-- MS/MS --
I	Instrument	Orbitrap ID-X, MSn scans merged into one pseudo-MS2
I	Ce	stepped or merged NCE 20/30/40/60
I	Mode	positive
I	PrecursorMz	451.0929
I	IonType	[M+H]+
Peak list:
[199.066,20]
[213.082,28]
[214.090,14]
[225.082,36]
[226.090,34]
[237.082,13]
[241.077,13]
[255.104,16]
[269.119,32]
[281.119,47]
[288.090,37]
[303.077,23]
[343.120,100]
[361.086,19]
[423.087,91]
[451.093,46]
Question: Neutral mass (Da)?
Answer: 450.0853
Question: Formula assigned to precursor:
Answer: C17H17FN6O6P+
Question: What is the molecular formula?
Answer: C17H16FN6O6P
Question: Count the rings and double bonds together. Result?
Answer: 13
Question: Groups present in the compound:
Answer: phosphate, carbamate, benzene ring, pyridine, aryl fluoride
Question: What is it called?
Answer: Tedizolid phosphate
Question: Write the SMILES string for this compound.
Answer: Cn1nnc(-c2ccc(-c3ccc(N4CC(COP(=O)(O)O)OC4=O)cc3F)cn2)n1
